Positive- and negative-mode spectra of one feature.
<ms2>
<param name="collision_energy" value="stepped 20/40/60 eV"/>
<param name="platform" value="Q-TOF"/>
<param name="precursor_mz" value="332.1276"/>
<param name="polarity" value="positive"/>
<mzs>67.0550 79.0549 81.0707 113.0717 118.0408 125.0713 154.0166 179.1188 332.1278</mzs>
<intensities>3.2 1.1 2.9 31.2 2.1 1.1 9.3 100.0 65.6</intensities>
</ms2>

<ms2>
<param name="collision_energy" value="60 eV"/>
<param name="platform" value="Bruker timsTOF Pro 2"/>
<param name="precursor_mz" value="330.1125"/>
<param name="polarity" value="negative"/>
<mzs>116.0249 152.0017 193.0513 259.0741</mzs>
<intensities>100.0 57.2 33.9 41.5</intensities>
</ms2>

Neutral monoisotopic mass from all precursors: 331.1203 from 332.1276 as [M+H]+; 331.1198 from 330.1125 as [M-H]-.
Q: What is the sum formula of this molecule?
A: C16H18ClN5O
Q: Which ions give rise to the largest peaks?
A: from the [M-H]- precursor, 259.0741 C13H12ClN4-, 152.0017 C6H3ClN3-, 116.0249 C6H2N3-
Q: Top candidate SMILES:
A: CCc1nnc(CC2CCC(Nc3ncc(C#N)cc3Cl)C2)o1
